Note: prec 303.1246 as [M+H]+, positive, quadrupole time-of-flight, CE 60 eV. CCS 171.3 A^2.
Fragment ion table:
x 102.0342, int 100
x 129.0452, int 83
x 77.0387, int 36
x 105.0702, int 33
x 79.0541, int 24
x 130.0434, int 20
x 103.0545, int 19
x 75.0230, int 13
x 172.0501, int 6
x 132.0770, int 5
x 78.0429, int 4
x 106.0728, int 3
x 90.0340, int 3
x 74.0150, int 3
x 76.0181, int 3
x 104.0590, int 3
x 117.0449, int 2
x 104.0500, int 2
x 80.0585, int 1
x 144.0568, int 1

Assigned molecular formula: C18H14N4O. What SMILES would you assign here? Cc1ccc(-c2nn3cnc4ccccc4c3nc2=O)cc1C.
